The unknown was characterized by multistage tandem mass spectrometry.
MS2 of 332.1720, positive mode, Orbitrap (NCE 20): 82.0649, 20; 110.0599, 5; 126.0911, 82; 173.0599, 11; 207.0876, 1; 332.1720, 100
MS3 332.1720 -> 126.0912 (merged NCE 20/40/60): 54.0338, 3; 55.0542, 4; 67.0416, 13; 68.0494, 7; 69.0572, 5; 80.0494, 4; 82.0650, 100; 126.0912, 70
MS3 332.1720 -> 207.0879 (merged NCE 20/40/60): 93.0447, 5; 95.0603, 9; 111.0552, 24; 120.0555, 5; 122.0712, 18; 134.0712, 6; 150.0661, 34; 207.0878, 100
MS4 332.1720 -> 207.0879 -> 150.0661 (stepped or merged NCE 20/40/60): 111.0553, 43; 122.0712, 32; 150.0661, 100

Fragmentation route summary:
C16H22N5O3+ -(C9H10N4O2)-> C7H12NO+
C16H22N5O3+ -(C7H11NO)-> C9H11N4O2+ -(C2H3NO)-> C7H8N3O+
adduct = [M+H]+
formula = C16H21N5O3
smiles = n1cc(NC(=O)CCC2CCNC2)cc2c(=O)n(C)c(=O)n(C)c12
name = N-{1,3-dimethyl-2,4-dioxo-1H,2H,3H,4H-pyrido[2,3-d]pyrimidin-6-yl}-3-(pyrrolidin-3-yl)propanamide
